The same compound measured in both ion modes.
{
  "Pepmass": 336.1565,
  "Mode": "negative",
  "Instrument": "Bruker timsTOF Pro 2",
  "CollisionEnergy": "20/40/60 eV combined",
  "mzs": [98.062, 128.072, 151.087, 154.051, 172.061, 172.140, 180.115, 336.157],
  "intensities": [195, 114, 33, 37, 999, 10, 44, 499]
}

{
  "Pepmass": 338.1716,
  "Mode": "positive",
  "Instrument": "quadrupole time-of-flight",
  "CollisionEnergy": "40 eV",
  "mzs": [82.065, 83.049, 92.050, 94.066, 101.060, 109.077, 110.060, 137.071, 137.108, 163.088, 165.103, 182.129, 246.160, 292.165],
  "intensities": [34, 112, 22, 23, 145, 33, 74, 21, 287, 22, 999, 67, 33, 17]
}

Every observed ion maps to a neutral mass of 337.1638 from 336.1565 as [M-H]-; 337.1643 from 338.1716 as [M+H]+.
{"formula": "C16H23N3O5", "fragments": "from the [M+H]+ precursor, 165.103 C9H13N2O+; 137.108 C8H13N2+; 110.060 C6H8NO+; 101.060 C5H9O2+; 83.049 C5H7O+", "smiles": "CCc1n[nH]c(=O)c(CNC(=O)C2CC(C)C(C(=O)O)O2)c1CC"}
